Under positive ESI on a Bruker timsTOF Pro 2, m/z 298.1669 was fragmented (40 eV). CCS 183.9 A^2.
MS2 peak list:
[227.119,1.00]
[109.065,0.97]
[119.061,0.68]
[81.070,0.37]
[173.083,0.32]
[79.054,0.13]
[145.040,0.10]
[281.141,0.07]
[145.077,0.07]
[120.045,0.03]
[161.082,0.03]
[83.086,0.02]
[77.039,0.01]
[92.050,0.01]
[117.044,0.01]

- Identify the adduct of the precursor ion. [M+H]+
- Which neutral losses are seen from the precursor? H3N (ammonia) to 281.141
- What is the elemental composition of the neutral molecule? C16H19N5O
- Connectivity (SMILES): n1c(-c2ccc(NC(=O)C3C4CCCC43)cc2)n[nH]c1CN
